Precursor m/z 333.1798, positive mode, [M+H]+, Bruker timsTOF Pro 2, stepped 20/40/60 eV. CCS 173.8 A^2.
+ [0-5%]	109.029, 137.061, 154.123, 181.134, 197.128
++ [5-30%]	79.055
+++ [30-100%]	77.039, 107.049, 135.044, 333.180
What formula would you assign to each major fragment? 137.061 C8H9O2+, 135.044 C8H7O2+, 107.049 C7H7O+, 79.055 C6H7+, 77.039 C6H5+
Elemental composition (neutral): C18H24N2O4
Structure, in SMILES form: c1coc(C2CC2)c1C(=O)N1CCC(C2CCC(C(N)=O)O2)CC1
